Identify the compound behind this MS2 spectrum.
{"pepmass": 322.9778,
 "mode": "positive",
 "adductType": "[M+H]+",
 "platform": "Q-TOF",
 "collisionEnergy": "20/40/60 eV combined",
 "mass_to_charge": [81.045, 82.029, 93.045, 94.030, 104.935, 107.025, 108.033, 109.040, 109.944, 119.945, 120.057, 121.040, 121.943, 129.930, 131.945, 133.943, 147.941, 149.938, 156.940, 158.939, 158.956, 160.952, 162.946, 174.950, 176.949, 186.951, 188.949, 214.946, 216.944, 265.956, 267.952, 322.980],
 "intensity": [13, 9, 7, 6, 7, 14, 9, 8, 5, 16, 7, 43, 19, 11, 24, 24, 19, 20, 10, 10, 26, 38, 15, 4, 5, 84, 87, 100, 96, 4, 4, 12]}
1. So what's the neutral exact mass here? 321.9702
2. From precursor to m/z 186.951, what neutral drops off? C6H4N2O2
3. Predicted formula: C11H7BrN4O3
4. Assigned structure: O=c1c(Br)cncn1Cc1nc(-c2ccco2)no1
